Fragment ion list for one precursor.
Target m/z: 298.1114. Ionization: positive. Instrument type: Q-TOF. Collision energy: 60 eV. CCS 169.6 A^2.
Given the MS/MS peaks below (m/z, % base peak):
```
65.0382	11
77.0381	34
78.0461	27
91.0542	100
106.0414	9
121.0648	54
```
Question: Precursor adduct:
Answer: [M+H]+
Question: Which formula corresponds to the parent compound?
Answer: C14H19NO4S
Question: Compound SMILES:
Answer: c1c(CN(C)C(=O)C2CCS(=O)(=O)C2)cccc1OC
